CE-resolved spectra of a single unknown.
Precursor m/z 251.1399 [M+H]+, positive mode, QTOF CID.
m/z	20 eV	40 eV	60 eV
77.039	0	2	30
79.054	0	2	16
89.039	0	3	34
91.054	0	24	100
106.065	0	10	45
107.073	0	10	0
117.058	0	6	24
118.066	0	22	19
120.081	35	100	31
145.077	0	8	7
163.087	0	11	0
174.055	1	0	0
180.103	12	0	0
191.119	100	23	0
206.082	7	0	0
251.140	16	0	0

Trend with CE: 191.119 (C11H15N2O+) dominant early, 91.054 (C7H7+) dominant late.
1. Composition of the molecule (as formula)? C13H18N2O3
2. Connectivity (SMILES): C(C)NC(=O)c1ccc(C)c(NCC(=O)OC)c1
